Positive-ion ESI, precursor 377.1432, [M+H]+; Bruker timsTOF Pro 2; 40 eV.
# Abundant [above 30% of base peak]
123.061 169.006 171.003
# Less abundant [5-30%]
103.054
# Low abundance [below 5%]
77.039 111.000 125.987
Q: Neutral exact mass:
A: 376.1354
Q: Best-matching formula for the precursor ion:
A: C20H23ClFN2O2+
Q: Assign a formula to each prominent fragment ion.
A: 169.006 C8H6ClO2+, 123.061 C8H8F+, 103.054 C8H7+, 77.039 C6H5+
Q: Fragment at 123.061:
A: C8H8F+
Q: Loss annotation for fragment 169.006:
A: C12H17FN2
Q: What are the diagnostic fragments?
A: 77.039 = phenyl
Q: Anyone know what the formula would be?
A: C20H22ClFN2O2
Q: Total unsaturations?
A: 10
Q: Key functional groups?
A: amide, methoxy, tertiary amine, benzene ring, piperazine, aryl fluoride, aryl chloride
Q: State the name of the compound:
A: 1-(5-chloro-2-methoxybenzoyl)-4-[1-(3-fluorophenyl)ethyl]piperazine
Q: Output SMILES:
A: COc1ccc(Cl)cc1C(=O)N1CCN(C(C)c2cccc(F)c2)CC1
